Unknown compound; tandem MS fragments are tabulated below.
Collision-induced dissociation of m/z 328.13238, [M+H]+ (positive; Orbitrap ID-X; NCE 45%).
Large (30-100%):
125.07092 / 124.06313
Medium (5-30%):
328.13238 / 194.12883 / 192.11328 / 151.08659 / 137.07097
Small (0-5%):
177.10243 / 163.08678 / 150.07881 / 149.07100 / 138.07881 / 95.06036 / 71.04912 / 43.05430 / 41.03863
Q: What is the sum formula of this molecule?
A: C14H21N3O4S
Q: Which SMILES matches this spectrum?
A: COc1ccnc(N2CCN(S(=O)(=O)C3CCOC3)CC2)c1
